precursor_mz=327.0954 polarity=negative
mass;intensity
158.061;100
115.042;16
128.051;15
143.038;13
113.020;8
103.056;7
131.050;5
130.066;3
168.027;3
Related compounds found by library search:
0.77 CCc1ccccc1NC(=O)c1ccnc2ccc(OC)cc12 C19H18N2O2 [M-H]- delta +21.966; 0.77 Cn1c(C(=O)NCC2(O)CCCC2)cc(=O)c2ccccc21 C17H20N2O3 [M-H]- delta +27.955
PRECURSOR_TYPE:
[M-H]-
So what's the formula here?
C18H14F2N2O2
What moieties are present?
amide; benzene ring; pyridine; aryl fluoride
Assigned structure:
Cn1c(C(=O)NCc2ccc(F)c(F)c2)cc2ccccc2c1=O
Identify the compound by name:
N-[(3,4-difluorophenyl)methyl]-2-methyl-1-oxo-1,2-dihydroisoquinoline-3-carboxamide
Instrument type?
Bruker timsTOF Pro 2
Energy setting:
40 eV
Collision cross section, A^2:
176.9
